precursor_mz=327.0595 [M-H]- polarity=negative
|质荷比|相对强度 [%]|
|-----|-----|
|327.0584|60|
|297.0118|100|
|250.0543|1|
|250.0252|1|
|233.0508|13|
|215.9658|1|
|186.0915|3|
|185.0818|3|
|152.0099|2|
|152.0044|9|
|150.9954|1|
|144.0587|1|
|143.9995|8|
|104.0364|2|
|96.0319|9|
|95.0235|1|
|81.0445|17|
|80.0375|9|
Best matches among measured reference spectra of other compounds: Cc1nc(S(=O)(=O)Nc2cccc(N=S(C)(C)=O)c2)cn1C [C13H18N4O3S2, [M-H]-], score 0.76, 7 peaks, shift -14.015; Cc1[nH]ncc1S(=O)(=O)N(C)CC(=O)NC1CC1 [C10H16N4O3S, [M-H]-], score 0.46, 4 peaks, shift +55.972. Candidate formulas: C12H16N4O3S2 (+1.2 ppm), C8H12F3N6O3P (+2.2 ppm), C22H13ClO (+3.9 ppm), C14H17ClN2O3S (+5.9 ppm), C16H18ClFO2S (-9.8 ppm); 95 CHNOPSFCl formulas within 10 ppm. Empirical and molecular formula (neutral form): C12H16N4O3S2. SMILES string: Cc1ncc(S(=O)(=O)Nc2cccc(N=S(C)(C)=O)c2)[nH]1. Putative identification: N-(3-{[dimethyl(oxo)-lambda6-sulfanylidene]amino}phenyl)-2-methyl-1H-imidazole-5-sulfonamide. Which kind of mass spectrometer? Bruker timsTOF Pro 2. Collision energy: 20/40/60 eV combined. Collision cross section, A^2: 184.3.
